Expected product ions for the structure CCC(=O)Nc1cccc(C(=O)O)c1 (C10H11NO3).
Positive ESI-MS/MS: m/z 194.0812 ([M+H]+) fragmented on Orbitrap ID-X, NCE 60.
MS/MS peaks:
57.0332 565 C3H5O+, 65.0382 266, 77.0381 203 C6H5+, 92.0490 260 C6H6N+, 94.0647 993 C6H8N+, 95.0487 1000 C6H7O+, 110.0596 208 C6H8NO+
